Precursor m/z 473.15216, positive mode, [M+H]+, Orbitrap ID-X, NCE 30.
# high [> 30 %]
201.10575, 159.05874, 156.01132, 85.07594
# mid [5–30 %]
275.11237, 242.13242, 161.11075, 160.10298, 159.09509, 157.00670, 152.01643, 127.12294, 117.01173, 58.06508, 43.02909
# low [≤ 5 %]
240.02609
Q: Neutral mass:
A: 472.1450
Q: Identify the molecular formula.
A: C19H28N4O6S2
Q: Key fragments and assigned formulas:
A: 242.13242 C11H20N3OS+, 201.10575 C9H17N2OS+, 161.11075 C7H17N2S+, 159.09509 C7H15N2S+, 159.05874 C6H11N2OS+, 156.01132 C6H6NO2S+, 127.12294 C7H15N2+, 85.07594 C4H9N2+
Q: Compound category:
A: Lactams / Beta lactams
Q: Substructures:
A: carboxylic acid, ester, amide, lactam, thioether
Q: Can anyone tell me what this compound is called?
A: Cefathiamidine
Q: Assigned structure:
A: CC(=O)OCC1=C(C(=O)O)N2C(=O)C(NC(=O)CSC(=NC(C)C)NC(C)C)C2SC1
